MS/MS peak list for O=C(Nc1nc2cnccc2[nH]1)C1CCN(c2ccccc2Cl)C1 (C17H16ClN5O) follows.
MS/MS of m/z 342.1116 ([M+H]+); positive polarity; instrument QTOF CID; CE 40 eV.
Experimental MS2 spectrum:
135.067 / 100 C6H7N4+, 147.067 / 18 C7H7N4+, 180.058 / 14 C10H11ClN+, 208.053 / 12 C11H11ClNO+, 215.093 / 12 C11H11N4O+, 161.046 / 8 C7H5N4O+, 203.093 / 6 C10H11N4O+, 138.011 / 4 C7H5ClN+, 185.083 / 2
CCS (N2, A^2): 181.9
